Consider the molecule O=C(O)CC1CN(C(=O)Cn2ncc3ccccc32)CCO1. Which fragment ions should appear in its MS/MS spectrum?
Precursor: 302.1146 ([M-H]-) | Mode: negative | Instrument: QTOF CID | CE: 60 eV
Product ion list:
77.041	11
102.035	92	C7H4N-
104.051	3
116.049	4
117.047	100	C7H5N2-
131.061	37	C8H7N2-
Collision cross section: 170.6
